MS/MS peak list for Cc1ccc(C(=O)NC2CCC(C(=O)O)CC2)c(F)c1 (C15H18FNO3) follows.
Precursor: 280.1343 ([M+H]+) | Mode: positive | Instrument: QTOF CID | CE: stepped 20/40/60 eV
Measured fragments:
  (154.0673 100) C8H9FNO+
  (137.0406 93) C8H6FO+
  (280.1356 59) C15H19FNO3+
  (81.0703 24) C6H9+
  (234.1297 13) C14H17FNO+
  (111.0612 9) C7H8F+
  (79.0547 8) C6H7+
  (83.0298 7)
  (262.1249 3) C15H17FNO2+
  (127.0761 2) C7H11O2+
